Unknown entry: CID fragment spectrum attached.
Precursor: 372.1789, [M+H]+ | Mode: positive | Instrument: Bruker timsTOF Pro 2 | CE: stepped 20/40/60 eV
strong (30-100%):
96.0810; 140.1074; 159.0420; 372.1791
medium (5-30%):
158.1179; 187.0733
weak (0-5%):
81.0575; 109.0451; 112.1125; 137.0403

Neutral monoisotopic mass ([M+H]+): 372.1789 - 1.0073 = 371.1716 Da
The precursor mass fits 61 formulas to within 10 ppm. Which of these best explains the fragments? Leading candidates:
C19H24F3NO3 +2.1 ppm, 100%
C17H21N7O3 +2.8 ppm, 98%
C13H25F3N5O2P +4.9 ppm, 100%
C16H25N3O7 +6.4 ppm, 98%
Rather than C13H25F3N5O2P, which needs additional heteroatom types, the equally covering C19H24F3NO3 is selected (+2.1 ppm, RDBE 7).
Annotated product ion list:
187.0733 C10H10F3+, loss of C9H15NO3
159.0420 C8H6F3+, loss of C11H19NO3
158.1179 C8H16NO2+, loss of C11H9F3O
140.1074 C8H14NO+, loss of C11H11F3O2
109.0451 C7H6F+, loss of C12H19F2NO3
96.0810 C6H10N+, loss of C13H15F3O3
Fragment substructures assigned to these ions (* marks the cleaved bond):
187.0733 *C(C)Cc1cccc(C(F)(F)F)c1
159.0420 *Cc1cccc(C(F)(F)F)c1
158.1179 *N1CCCC(CCC(=O)O)C1
96.0810 *CC1CCCN(*)C1
On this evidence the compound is 3-(1-{2-methyl-3-[3-(trifluoromethyl)phenyl]propanoyl}piperidin-3-yl)propanoic acid (C19H24F3NO3), SMILES CC(Cc1cccc(C(F)(F)F)c1)C(=O)N1CCCC(CCC(=O)O)C1.
